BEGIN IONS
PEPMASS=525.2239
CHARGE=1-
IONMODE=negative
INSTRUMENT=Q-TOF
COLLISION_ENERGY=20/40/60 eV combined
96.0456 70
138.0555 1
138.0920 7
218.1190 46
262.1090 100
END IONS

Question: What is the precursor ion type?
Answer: [2M-H]-
Question: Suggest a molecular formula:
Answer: C14H17NO4
Question: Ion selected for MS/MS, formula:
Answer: C28H33N2O8-
Question: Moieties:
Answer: carboxylic acid, amide, furan
Question: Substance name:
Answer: 5-{[2-(cyclohex-3-en-1-yl)acetamido]methyl}furan-2-carboxylic acid
Question: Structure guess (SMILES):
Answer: o1c(CNC(=O)CC2CC=CCC2)ccc1C(=O)O
